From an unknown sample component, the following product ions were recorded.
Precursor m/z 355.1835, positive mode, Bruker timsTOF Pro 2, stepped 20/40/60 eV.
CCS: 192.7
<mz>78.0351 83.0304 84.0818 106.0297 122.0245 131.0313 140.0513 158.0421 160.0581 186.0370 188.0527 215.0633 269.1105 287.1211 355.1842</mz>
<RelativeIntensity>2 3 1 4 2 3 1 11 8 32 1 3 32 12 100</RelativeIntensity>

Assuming [M+H]+, subtracting the adduct gives 355.1835 - 1.0073 = 354.1762 Da for the neutral.
49 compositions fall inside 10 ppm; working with C18H24F2N2O3 (+2.0 ppm; RDBE 7).
Taking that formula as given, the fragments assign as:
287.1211 C13H17F2N2O3+, loss of C5H8
269.1105 C13H15F2N2O2+, loss of C5H10O
215.0633 C9H9F2N2O2+, loss of C9H16O
186.0370 C8H6F2NO2+, loss of C10H19NO
160.0581 C7H8F2NO+, loss of C11H17NO2
158.0421 C7H6F2NO+, loss of C11H19NO2
With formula C18H24F2N2O3, the structure that explains the spectrum is O=C(c1ccnc(OCC(F)F)c1)N1CCC(OC2CCCC2)CC1.
